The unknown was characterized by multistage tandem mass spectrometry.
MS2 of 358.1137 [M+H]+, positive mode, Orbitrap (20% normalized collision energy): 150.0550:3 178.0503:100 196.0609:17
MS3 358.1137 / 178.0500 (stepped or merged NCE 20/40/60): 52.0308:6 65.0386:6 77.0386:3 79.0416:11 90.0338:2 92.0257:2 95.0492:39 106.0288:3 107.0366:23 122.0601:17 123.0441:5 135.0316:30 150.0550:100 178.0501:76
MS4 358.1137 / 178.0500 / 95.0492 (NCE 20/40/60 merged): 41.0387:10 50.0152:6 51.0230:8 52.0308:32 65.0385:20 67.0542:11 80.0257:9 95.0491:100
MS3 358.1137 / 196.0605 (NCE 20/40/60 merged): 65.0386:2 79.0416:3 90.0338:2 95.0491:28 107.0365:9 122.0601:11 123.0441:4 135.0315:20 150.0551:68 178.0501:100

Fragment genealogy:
C15H20NO9+, minus C6H12O6 gives C9H8NO3+, minus C3HNO2 gives C6H7O+
C15H20NO9+, minus C6H10O5 gives C9H10NO4+
Predicted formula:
C15H19NO9
Which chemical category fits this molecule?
Organic oxygen compounds > Organooxygen compounds > Carbohydrates and carbohydrate conjugates
2D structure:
COc1ccc2c(c1)OC(OC1OC(CO)C(O)C(O)C1O)C(=O)N2
Which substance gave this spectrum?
(2S,3R,4S,5S,6R)-2-[[(2R)-3-hydroxy-7-methoxy-2H-1,4-benzoxazin-2-yl]oxy]-6-(hydroxymethyl)oxane-3,4,5-triol
